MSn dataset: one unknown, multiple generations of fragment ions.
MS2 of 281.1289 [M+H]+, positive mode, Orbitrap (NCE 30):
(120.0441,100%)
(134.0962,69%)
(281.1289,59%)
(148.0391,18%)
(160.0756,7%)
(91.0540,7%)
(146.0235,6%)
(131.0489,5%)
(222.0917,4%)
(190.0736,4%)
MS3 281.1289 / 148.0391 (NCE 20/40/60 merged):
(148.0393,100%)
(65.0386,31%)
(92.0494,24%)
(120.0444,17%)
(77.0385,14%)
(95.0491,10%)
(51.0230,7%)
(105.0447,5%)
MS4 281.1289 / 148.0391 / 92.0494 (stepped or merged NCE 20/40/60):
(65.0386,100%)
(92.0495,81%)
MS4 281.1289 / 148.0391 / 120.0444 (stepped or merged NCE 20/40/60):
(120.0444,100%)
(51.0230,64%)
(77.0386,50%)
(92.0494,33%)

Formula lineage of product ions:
C17H17N2O2+, minus C9H11N gives C8H6NO2+, minus C2O2 gives C6H6N+
C17H17N2O2+, minus C9H11N gives C8H6NO2+, minus CO gives C7H6NO+
Q: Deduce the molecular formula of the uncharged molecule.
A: C17H16N2O2
Q: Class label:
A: Organoheterocyclic compounds > Benzodiazepines > 1,4-benzodiazepines
Q: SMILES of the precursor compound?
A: c12ccccc1C(=O)N(C)C(Cc1ccccc1)C(=O)N2
Q: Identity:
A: cyclopeptine
